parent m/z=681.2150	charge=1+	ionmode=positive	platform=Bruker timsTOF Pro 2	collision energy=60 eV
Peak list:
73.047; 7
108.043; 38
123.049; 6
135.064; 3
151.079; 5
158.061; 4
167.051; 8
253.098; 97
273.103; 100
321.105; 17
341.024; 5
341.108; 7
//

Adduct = [2M+H]+
Formula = C16H15F3N2O3
Smiles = c1cccc(C(F)(F)F)c1OC(C)C(=O)NCc1ccnc(O)c1
